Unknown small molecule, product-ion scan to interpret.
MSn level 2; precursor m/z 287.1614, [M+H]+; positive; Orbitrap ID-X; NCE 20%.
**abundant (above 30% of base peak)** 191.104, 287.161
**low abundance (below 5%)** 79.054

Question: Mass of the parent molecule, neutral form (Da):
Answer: 286.1542
Question: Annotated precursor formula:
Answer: C14H19N6O+
Question: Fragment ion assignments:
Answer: 191.104 C8H11N6+
Question: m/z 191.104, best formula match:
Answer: C8H11N6+
Question: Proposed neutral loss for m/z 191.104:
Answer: C6H8O
Question: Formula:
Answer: C14H18N6O
Question: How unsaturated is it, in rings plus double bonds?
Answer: 9
Question: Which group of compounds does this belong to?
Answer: Cyclopentyl nucleosides
Question: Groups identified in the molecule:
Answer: alcohol, imidazole, pyrimidine
Question: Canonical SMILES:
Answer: Nc1nc(NC2CC2)c2ncn(C3C=CC(CO)C3)c2n1
Question: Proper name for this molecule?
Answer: abacavir
